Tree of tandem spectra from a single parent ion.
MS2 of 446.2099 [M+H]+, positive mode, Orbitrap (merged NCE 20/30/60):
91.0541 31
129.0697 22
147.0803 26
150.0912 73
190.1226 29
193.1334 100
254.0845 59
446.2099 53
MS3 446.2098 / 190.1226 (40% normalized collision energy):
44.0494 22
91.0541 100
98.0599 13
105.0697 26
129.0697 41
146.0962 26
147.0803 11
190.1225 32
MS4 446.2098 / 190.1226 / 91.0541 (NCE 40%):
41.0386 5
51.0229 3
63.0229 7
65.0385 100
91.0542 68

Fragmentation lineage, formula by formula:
C23H32N3O4S+, minus C11H16N2O3S gives C12H16NO+, minus C5H9NO gives C7H7+
{"formula": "C23H31N3O4S", "smiles": "COc1ccccc1N1CCN(S(=O)(=O)CCNC(=O)CCCc2ccccc2)CC1"}
